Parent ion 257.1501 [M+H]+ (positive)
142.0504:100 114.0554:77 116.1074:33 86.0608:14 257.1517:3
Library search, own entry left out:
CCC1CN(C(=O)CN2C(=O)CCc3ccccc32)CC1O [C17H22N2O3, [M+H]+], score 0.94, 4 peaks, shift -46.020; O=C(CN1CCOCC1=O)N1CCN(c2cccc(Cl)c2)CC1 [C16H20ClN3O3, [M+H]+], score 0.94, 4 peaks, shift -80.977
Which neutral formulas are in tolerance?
C12H20N2O4 (+2.0 ppm), C13H16N6 (-3.2 ppm), C13H21FN2S (+7.3 ppm), C10H17FN6O (-7.7 ppm), C11H23F2O2P (+9.6 ppm); 11 CHNOPSFCl formulas within 10 ppm
Give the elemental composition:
C12H20N2O4
Precursor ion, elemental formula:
C12H21N2O4+
SMILES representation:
CC1CN(C(=O)CN2CCOCC2=O)CCCO1
Which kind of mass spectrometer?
Bruker timsTOF Pro 2
Collision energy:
20 eV
Collision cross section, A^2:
156.2
